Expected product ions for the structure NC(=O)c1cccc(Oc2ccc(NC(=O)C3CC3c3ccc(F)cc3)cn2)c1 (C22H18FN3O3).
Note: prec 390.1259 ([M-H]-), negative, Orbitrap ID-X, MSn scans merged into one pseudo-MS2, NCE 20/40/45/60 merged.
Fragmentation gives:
41.003:2 41.998:14 108.032:3 113.040:23 133.046:100 135.020:4 135.061:28 141.035:2 161.040:35 228.077:3 390.126:79
